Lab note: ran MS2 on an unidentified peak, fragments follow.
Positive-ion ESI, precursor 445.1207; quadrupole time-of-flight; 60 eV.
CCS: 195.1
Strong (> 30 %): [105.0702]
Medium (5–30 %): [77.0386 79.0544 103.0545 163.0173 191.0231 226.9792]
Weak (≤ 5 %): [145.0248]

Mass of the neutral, [M+H]+ basis: 445.1207 - 1.0073 = 444.1134 Da
Mass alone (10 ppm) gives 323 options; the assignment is C20H20F4N2O3S, error +0.8 ppm, RDBE 10.
Peak-by-peak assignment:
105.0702 C8H9+, loss of C12H12F4N2O3S
103.0545 C8H7+, loss of C12H14F4N2O3S
79.0544 C6H7+, loss of C14H14F4N2O3S
77.0386 C6H5+, loss of C14H16F4N2O3S; phenyl
With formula C20H20F4N2O3S, the structure that explains the spectrum is O=S(=O)(NCC1CC(=O)N(CCc2ccccc2)C1)c1ccc(F)c(C(F)(F)F)c1.
Alternative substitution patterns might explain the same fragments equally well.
